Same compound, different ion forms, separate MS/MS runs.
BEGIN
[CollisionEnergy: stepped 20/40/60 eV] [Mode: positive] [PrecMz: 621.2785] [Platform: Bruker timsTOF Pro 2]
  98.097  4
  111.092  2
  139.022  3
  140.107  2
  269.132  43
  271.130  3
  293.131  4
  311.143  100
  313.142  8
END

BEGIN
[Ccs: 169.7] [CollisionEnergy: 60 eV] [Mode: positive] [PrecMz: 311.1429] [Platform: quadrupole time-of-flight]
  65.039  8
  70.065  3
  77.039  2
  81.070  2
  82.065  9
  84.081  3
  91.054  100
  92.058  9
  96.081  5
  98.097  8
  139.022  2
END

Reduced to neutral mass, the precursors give 310.1356 from 621.2785 as [2M+H]+; 310.1356 from 311.1429 as [M+H]+.
1. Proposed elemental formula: C15H22N2O3S
2. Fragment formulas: from the [M+H]+ precursor, 98.097 C6H12N+, 96.081 C6H10N+, 91.054 C7H7+, 82.065 C5H8N+, 65.039 C5H5+
3. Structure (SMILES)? CC(=O)N1CCCC(CNS(=O)(=O)c2ccc(C)cc2)C1
